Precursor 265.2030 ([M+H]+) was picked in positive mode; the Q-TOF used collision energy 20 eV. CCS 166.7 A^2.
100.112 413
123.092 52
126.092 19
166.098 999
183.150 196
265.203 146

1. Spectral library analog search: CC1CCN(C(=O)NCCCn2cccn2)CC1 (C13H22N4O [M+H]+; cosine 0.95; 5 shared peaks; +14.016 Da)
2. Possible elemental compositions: C14H24N4O (+2.7 ppm), C12H29N2O2P (-3.6 ppm), C7H21FN10 (+8.5 ppm); 6 CHNOPSFCl formulas within 10 ppm
3. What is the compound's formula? C14H24N4O
4. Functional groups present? urea; pyrrolidine; pyrazole
5. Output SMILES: Cc1cnn(CCCNC(=O)N2CCC(C)(C)C2)c1
6. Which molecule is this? 3,3-dimethyl-N-[3-(4-methyl-1H-pyrazol-1-yl)propyl]pyrrolidine-1-carboxamide
